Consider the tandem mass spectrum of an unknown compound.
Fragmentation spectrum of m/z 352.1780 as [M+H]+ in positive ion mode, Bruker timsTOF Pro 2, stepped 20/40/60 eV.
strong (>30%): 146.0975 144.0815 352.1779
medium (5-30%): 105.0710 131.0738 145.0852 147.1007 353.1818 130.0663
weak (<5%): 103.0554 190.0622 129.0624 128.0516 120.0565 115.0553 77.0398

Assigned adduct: [M+H]+. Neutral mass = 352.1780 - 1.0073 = 351.1707 Da.
Exam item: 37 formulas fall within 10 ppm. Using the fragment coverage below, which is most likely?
C16H22FN5O3 +0.2 ppm, 96%
C17H26N3O3P -1.3 ppm, 96%
C18H26ClN3O2 -1.8 ppm, 96%
C19H21N5O2 +3.4 ppm, 96%
C16H25N5O2S -6.2 ppm, 97%
Tied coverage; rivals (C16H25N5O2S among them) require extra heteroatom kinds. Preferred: C19H21N5O2, +3.4 ppm, RDBE 12.
Product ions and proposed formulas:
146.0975 C10H12N+, loss of C9H10N4O2
144.0815 C10H10N+, loss of C9H12N4O2
131.0738 C9H9N+, loss of C10H13N4O2
130.0663 C9H8N+, loss of C10H14N4O2
105.0710 C8H9+, loss of C11H13N5O2
Assign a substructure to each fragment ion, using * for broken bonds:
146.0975 *C1CN(C)Cc2ccccc21
144.0815 *C1CN(C)Cc2ccccc21
131.0738 *C1CN(*)Cc2ccccc21
130.0663 *C1CN(*)Cc2ccccc21
Spectrum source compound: Cc1oc(-c2cnn(C)c2)nc1C(=O)NC1CN(C)Cc2ccccc21, C19H21N5O2.
